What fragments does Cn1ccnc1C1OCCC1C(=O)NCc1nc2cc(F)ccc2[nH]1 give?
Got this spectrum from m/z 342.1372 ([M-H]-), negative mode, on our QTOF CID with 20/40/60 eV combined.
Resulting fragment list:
147.0442   12, 164.0620   26 = C8H7FN3-, 166.0597   3 = C7H8N3O2-, 232.0880   5, 296.1060   4 = C16H13FN4O-, 312.1276   36 = C16H15FN5O-, 324.1218   3 = C17H15FN5O-, 342.1369   100 = C17H17FN5O2-
